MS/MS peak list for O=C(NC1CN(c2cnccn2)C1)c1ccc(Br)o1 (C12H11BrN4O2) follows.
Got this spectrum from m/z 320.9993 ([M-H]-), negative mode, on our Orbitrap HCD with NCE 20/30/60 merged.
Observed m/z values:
mz 320.998, ab 0.158
mz 193.072, ab 0.087
mz 175.062, ab 0.043
mz 78.918, ab 1.000
mz 41.998, ab 0.212
